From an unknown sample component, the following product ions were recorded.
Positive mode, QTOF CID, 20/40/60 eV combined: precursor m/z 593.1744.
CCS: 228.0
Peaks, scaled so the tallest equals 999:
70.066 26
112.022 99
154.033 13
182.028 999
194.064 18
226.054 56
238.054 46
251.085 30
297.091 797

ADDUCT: [2M+H]+
NEUTRAL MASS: 296.0831
PRECURSOR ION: C26H33N4O8S2+
DIAGNOSTIC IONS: 70.066 = pyrrolinium (proline/pyrrolidine immonium)
FORMULA: C13H16N2O4S
RDBE: 7
GROUPS: carboxylic acid, amide, pyrrolidine, thiophene
SMILES: CC(=O)NCc1ccc(C(=O)N2CCCC2C(=O)O)s1
